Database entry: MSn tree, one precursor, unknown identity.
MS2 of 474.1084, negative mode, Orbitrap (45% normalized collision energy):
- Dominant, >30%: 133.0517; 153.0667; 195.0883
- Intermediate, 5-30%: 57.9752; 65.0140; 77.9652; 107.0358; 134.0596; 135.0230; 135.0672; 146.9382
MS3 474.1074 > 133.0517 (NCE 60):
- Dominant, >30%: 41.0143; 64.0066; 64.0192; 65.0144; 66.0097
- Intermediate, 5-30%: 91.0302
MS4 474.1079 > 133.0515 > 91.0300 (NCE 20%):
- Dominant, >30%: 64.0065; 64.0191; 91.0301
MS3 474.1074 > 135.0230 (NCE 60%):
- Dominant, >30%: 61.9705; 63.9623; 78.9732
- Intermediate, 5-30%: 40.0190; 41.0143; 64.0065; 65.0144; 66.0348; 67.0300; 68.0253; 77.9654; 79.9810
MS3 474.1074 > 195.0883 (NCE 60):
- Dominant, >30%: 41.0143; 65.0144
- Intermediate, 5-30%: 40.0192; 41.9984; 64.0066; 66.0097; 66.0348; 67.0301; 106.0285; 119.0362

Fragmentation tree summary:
C18H22F2N5O4S2- -(C15H15F2N3O2S)-> C3H7N2O2S-
1. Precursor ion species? [M-H]-
2. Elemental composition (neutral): C18H23F2N5O4S2
3. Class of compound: Aryl thioethers
4. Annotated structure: CC(Nc1cc(NS(=O)(=O)N2CCC2)nc(SCc2cccc(F)c2F)n1)C(O)CO
